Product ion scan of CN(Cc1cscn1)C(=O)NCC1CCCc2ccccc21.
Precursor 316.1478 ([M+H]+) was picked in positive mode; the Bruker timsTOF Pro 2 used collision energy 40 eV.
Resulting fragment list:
70.9949 5
98.0060 100
129.0486 38
145.1020 3
